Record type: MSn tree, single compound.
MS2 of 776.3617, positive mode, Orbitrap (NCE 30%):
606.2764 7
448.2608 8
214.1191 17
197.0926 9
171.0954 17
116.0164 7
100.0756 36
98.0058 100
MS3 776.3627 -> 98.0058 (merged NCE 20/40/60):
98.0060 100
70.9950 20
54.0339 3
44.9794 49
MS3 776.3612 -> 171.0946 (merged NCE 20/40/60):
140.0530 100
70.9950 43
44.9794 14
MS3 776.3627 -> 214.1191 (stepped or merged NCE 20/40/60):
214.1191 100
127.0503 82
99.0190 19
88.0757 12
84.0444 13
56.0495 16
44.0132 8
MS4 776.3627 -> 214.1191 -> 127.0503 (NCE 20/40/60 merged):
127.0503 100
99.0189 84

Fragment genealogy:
C40H54N7O5S2+ -(C36H50N6O5S)-> C4H4NS+
C40H54N7O5S2+ -(C32H39N5O5S)-> C8H15N2S+
C40H54N7O5S2+ -(C31H38N4O2S2)-> C9H16N3O3+
adduct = [M+H]+
formula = C40H53N7O5S2
smiles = CC(C)c1nc(CN(C)C(=O)NC(CCN2CCOCC2)C(=O)NC(CCC(Cc2ccccc2)NC(=O)OCc2cncs2)Cc2ccccc2)cs1
name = Cobicistat
